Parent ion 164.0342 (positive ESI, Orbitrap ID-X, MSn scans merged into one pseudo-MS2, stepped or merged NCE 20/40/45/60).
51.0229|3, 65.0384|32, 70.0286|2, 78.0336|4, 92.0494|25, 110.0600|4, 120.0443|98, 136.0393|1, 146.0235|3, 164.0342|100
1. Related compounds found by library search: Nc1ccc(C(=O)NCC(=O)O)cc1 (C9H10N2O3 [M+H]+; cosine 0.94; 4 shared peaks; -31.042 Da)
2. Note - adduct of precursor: [M+H]+
3. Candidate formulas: C8H5NO3 (-0.1 ppm), C6H7F2NS (+1.2 ppm)
4. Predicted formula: C8H5NO3
5. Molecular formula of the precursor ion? C8H6NO3+
6. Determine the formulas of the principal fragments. 120.0443 C7H6NO+; 92.0494 C6H6N+
7. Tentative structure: c1(C(=O)O)cc2cnccc2o1
